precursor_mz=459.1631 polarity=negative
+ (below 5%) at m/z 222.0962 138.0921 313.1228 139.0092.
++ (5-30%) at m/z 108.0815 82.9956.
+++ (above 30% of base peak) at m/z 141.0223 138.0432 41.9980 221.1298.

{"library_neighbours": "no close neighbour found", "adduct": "[M-H]-", "neutral_mass": "460.1700", "formula": "C23H29ClN4O2S", "precursor_ion": "C23H28ClN4O2S-", "fragments": "221.1298 C12H17N2O2-, 141.0223 C6H6ClN2-, 108.0815 C7H10N-, 82.9956 C4H3S-, 41.9980 CNO-", "smiles": "Cc1ncc(Cl)cc1NCc1ccc(C(=O)NC(CC2CCCC2)C(=O)NC2CC2)s1", "instrument": "Orbitrap ID-X", "collision_energy": "NCE 60"}
